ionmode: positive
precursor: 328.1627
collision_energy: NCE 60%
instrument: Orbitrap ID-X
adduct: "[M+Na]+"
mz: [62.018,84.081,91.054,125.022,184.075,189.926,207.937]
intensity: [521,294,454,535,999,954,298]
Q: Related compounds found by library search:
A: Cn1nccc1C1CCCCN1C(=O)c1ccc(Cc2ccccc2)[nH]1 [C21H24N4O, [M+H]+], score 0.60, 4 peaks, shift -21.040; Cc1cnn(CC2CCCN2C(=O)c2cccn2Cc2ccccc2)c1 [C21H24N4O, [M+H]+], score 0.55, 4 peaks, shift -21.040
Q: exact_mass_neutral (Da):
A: 305.1739
Q: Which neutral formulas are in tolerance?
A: C16H23N3O3 (-1.5 ppm), C11H23F4N3O2 (+2.8 ppm), C9H20FN9O2 (+3.5 ppm); 8 CHNOPSFCl formulas within 5 ppm
Q: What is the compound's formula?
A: C16H23N3O3
Q: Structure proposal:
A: CC(C)(C)OC(=O)N1CC(Cn2nc(C3CC3)ccc2=O)C1
